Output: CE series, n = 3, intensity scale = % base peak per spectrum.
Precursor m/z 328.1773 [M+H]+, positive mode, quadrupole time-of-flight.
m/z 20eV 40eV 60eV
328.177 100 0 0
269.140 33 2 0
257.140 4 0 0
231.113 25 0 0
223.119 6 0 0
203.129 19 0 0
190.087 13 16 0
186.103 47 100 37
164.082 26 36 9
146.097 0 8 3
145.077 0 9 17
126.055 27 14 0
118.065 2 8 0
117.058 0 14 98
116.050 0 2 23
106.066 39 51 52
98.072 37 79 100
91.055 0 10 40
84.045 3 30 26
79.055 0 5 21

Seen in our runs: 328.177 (C17H22N5O2+) tops the low-energy scan, 98.072 (C4H8N3+) tops the high-energy scan.
FRAGMENTS: 269.140 C15H17N4O+, 231.113 C13H15N2O2+, 203.129 C11H15N4+, 186.103 C11H12N3+, 164.082 C8H10N3O+, 126.055 C6H8NO2+, 117.058 C8H7N+, 116.050 C8H6N+
FORMULA: C17H21N5O2
SMILES: CC(=O)N1CC(C(=O)NC(c2ccccc2)c2nnc(C)n2C)C1
